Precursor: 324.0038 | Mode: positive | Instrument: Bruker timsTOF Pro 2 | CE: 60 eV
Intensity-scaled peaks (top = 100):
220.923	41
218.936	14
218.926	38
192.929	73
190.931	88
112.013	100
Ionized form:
[M+H]+
What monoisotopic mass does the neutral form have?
322.9969
Which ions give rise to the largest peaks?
218.926 C7H2BrF2O+, 190.931 C6H2BrF2+, 112.013 C6H2F2+
What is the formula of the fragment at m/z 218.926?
C7H2BrF2O+
MolecularFormula:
C11H12BrF2NO3
Calculate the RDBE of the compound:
5
Name:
3-bromo-N-[(2S)-2,3-dihydroxypropyl]-2,5-difluoro-N-methylbenzamide
Output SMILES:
CN(CC(O)CO)C(=O)c1cc(F)cc(Br)c1F
